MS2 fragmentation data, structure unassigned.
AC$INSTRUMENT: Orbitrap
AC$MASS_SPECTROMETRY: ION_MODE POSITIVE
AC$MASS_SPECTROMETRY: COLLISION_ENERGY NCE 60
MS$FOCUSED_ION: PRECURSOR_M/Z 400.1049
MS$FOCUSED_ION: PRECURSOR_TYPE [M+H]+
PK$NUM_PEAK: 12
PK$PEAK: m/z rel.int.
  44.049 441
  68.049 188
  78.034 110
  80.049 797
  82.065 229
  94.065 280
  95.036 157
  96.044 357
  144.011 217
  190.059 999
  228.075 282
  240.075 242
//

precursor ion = C16H17F3N5O2S+
fragments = 240.075 C11H9F3N3+, 228.075 C10H9F3N3+, 190.059 C7H7F3N3+, 144.011 C5H6NO2S+, 94.065 C6H8N+, 82.065 C5H8N+, 80.049 C5H6N+, 44.049 C2H6N+
formula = C16H16F3N5O2S
rdbe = 10
groups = sulfonamide, pyridine, pyrrolidine, pyrimidine, trifluoromethyl
smiles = O=S(=O)(c1cccnc1)N1CC2CN(c3nccc(C(F)(F)F)n3)CC2C1
